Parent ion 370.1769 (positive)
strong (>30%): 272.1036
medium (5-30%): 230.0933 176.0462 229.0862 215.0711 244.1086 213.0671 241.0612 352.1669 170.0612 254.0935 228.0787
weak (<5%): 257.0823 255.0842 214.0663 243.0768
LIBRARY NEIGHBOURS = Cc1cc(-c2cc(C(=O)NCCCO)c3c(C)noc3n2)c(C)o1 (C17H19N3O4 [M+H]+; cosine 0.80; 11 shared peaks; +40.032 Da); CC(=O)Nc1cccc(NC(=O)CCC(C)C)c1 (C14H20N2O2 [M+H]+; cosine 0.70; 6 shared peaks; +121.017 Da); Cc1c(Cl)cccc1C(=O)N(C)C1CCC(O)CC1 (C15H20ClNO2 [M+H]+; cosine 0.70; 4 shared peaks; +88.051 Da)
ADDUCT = [M+H]+
NEUTRAL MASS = 369.1689
CANDIDATE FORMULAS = C20H23N3O4 (+2.1 ppm), C15H24ClN7O2 (+4.4 ppm), C14H28ClN3O6 (+8.0 ppm), C9H24F4N7O2P (+8.4 ppm), C13H28N3O7P (+8.5 ppm); 66 CHNOPSFCl formulas within 10 ppm
FORMULA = C20H23N3O4
PRECURSOR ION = C20H24N3O4+
RDBE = 11
SMILES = OC1CCCCC1NC(=O)c1cc(-c2cc(C)oc2C)nc2onc(C)c12
INSTRUMENT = Bruker timsTOF Pro 2
COLLISION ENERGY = 40 eV
CCS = 194.1
